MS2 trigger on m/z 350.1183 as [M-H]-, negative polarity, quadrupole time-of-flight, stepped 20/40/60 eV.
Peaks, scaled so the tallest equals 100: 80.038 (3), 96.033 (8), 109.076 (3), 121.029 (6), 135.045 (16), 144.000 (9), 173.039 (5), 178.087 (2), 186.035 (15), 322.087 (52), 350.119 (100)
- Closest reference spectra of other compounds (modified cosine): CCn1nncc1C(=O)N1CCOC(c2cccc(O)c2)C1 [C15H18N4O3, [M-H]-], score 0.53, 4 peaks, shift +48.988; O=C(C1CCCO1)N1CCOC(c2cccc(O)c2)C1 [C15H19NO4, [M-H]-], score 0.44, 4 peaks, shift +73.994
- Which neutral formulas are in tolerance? C16H21N3O4S (+0.9 ppm), C12H24ClF2NO6 (-1.3 ppm), C15H23ClFNO5 (+2.0 ppm); 73 CHNOPSFCl formulas within 10 ppm
- What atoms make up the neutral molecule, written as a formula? C16H21N3O4S
- Note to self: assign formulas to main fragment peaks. 322.087 C14H16N3O4S-; 173.039 C6H9N2O2S-; 144.000 C4H4N2O2S-; 135.045 C8H7O2-; 121.029 C7H5O2-
- Losses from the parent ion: C2H4 (ethylene) to 322.087
- Anyone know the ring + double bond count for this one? 8
- Inferred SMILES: C(C)n1cc(S(=O)(=O)N2CCOC(c3cccc(O)c3)C2)nc1C
- What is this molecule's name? 3-{4-[(1-ethyl-2-methyl-1H-imidazol-4-yl)sulfonyl]morpholin-2-yl}phenol
